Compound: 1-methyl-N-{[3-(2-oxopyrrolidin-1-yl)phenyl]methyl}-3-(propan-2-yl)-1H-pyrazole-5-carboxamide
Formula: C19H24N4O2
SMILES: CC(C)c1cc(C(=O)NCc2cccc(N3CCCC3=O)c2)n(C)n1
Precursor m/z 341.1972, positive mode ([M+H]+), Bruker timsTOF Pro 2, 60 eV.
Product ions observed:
146.097: 100 [C10H12N+]
118.065: 99 [C8H8N+]
91.054: 88 [C7H7+]
174.092: 75 [C11H12NO+]
131.073: 68 [C9H9N+]
130.066: 67 [C9H8N+]
151.087: 66 [C8H11N2O+]
119.073: 64 [C8H9N+]
117.060: 42
129.070: 34 [C10H9+]
105.070: 26
144.081: 25 [C10H10N+]
128.062: 22 [C10H8+]
103.055: 19 [C8H7+]
132.081: 19 [C9H10N+]
106.065: 16 [C7H8N+]
Ion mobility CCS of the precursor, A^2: 175.8
